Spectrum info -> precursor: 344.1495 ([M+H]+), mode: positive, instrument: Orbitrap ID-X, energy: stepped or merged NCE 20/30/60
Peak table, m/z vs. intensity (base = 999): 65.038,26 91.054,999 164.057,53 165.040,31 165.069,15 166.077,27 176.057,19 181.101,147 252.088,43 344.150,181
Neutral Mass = 343.1433
Precursor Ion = C20H18N5O+
Fragments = 252.088 C13H10N5O+, 181.101 C14H13+, 164.057 C6H6N5O+, 91.054 C7H7+
Formula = C20H17N5O
Groups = amide, benzene ring, pyrimidine
Smiles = O=C(c1nc2ncccn2n1)N(Cc1ccccc1)Cc1ccccc1
